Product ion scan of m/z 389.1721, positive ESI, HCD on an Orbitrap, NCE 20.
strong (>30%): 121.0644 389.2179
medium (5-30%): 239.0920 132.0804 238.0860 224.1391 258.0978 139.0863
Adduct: [M]+
Neutral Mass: 389.1739
Formula: C23H23N3O3
Precursor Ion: C23H23N3O3+
Groups: amide; aniline nitrogen; benzene ring; furan
Smiles: N(C(=O)c1ccoc1CN1c2ccccc2CC1C)c1ccc(NC(C)=O)cc1
